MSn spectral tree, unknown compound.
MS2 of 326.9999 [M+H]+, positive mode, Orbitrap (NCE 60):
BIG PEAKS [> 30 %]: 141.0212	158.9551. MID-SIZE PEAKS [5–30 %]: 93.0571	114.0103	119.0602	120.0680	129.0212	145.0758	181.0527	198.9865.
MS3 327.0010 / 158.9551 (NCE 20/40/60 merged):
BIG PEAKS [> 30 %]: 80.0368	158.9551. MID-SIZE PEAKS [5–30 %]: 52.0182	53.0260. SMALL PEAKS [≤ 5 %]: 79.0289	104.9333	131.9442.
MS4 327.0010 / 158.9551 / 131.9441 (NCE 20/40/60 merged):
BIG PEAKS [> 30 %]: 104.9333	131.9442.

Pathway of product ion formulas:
C12H13BrClN4+, minus C8H9ClN2 gives C4H4BrN2+, minus CHN gives C3H3BrN+
Formula: C12H12BrClN4
Smiles: Clc1cnccc1N1CC(Cn2cc(Br)cn2)C1
